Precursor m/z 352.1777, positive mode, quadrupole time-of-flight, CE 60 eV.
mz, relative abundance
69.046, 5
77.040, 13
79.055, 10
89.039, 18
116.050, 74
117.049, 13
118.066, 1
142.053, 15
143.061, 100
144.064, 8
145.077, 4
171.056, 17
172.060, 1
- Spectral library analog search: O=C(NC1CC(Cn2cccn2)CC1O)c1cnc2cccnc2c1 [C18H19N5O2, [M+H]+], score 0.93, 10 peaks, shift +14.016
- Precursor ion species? [M+H]+
- What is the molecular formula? C19H21N5O2
- Peak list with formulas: 171.056 C10H7N2O+; 143.061 C9H7N2+; 142.053 C9H6N2+; 116.050 C8H6N+; 89.039 C7H5+
- Molecular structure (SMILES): O=C(NC1CC(Cn2cccn2)CC1O)c1cccc(-c2ccn[nH]2)c1
- Name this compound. rac-N-[(1R,2R)-2-hydroxy-4-[(1H-pyrazol-1-yl)methyl]cyclopentyl]-3-(1H-pyrazol-3-yl)benzamide
